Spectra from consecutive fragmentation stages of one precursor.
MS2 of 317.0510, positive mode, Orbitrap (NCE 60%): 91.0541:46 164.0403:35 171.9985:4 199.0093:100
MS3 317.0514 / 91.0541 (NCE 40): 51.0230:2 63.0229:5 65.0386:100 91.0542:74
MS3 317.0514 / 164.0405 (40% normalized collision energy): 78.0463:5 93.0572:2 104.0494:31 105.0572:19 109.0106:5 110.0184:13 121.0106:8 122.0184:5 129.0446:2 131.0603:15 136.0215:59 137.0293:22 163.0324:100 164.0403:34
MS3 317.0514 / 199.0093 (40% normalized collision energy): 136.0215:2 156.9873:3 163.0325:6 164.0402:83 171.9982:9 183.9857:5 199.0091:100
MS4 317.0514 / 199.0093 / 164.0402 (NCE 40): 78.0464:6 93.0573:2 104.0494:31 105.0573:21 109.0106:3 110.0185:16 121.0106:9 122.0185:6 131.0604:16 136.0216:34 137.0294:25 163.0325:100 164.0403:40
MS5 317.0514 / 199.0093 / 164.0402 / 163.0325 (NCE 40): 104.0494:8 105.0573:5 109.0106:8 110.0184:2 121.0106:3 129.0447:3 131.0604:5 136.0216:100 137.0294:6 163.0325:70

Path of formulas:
C16H14ClN2OS+, minus C9H7ClN2OS gives C7H7+
C16H14ClN2OS+, minus C8H6ClO gives C8H8N2S+
C16H14ClN2OS+, minus C8H6O gives C8H8ClN2S+, minus Cl gives C8H8N2S+, minus H gives C8H7N2S+
adduct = [M+H]+
formula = C16H13ClN2OS
smiles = Cc1cc2sc(NC(=O)Cc3ccccc3)nc2cc1Cl
